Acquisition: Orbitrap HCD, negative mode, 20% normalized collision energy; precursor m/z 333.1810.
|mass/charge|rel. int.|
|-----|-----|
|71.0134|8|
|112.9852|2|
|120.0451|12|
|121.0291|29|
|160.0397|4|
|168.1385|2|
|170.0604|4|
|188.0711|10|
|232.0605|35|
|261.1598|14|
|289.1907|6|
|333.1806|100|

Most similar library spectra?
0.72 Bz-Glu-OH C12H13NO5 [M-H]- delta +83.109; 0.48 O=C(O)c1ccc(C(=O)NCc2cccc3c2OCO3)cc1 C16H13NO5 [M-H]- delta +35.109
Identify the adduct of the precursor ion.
[M-H]-
Formulas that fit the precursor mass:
C13H26F4N2O3 (+1.0 ppm), C19H27FN2S (+1.1 ppm), C18H29ClF2O (+2.3 ppm), C18H26N2O4 (-2.9 ppm); 13 CHNOPSFCl formulas within 5 ppm
What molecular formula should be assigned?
C18H26N2O4
Can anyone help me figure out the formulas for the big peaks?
261.1598 C15H21N2O2-, 232.0605 C12H10NO4-, 120.0451 C7H6NO-
Q: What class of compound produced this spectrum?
Amino acids, peptides, and analogues
Which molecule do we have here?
proglumide
Candidate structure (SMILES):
CCCN(CCC)C(=O)C(CCC(=O)O)NC(=O)c1ccccc1
